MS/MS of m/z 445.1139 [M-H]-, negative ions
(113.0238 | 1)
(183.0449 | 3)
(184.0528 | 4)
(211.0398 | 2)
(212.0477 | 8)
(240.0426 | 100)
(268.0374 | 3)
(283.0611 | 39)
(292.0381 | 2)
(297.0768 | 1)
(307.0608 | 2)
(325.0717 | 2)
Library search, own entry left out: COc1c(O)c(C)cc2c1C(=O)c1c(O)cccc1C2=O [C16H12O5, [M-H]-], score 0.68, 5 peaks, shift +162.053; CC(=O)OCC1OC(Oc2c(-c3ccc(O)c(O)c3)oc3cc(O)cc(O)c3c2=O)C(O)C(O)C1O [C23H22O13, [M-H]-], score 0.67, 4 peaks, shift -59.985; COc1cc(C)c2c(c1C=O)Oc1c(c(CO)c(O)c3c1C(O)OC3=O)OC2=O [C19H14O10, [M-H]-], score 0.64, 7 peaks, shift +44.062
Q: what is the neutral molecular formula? C22H22O10
Report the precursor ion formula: C22H21O10-
Annotate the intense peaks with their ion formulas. 283.0611 C16H11O5-, 240.0426 C14H8O4-
DBE: 12
Class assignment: Anthracenes
Which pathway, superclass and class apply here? Polyketides; Polycyclic aromatic polyketides; Anthraquinones and anthrones
SMILES: COc1cc(OC2OC(CO)C(O)C(O)C2O)c2c(c1)C(=O)c1cc(C)cc(O)c1C2=O
Which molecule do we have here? Rheochrysin
Where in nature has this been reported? Fallopia multiflora, Dermocybe canaria and 4 more
MS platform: Orbitrap ID-X, MSn scans merged into one pseudo-MS2
CE: stepped or merged NCE 20/30/40/60
